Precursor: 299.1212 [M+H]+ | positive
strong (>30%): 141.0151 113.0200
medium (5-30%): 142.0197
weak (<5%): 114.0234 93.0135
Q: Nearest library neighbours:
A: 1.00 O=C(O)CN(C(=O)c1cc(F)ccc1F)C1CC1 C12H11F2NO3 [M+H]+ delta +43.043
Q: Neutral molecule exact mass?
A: 298.1129
Q: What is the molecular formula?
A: C14H16F2N2O3
Q: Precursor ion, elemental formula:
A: C14H17F2N2O3+
Q: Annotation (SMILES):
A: O=C(O)CCN1CCN(C(=O)c2c(F)cccc2F)CC1
Q: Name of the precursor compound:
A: 3-[4-(2,6-difluorobenzoyl)piperazin-1-yl]propanoic acid
Q: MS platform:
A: Bruker timsTOF Pro 2
Q: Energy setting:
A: 60 eV
Q: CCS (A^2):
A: 168.1
